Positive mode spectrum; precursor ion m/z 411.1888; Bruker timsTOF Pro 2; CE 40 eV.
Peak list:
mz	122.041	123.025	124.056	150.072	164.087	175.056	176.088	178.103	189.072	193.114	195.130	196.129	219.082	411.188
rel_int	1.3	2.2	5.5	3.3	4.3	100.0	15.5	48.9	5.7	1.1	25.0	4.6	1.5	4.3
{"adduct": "[M+H]+", "formula": "C24H24F2N2O2", "smiles": "c1cccc(-c2ccc(CCC(=O)NCC3CCN(c4ccc(F)cc4)C3)o2)c1F"}
